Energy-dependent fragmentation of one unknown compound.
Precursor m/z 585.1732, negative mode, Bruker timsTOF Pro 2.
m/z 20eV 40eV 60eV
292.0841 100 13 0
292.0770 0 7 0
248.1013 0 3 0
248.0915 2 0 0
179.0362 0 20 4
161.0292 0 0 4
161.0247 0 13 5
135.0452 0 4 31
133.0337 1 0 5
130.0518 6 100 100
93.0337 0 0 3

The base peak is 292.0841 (C14H14NO6-) when the collision energy is low and 130.0518 (C5H8NO3-) when it is high.
Which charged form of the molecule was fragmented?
[2M-H]-
Product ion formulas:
292.0841 C14H14NO6-, 161.0247 C9H5O3-, 135.0452 C8H7O2-, 130.0518 C5H8NO3-
Elemental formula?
C14H15NO6
Resolved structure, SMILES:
O=C(O)C1COCCN1C(=O)Cc1ccc2c(c1)OCO2
